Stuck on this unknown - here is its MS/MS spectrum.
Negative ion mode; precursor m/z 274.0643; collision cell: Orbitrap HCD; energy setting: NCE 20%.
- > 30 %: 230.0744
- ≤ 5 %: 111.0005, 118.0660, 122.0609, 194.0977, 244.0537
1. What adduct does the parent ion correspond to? [M-H]-
2. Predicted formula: C15H14ClNO2
3. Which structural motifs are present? carboxylic acid; aniline nitrogen; benzene ring; aryl chloride
4. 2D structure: C(=O)(O)C(Nc1ccccc1C)c1ccc(Cl)cc1
5. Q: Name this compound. (4-Chloro-phenyl)-o-tolylamino-acetic acid
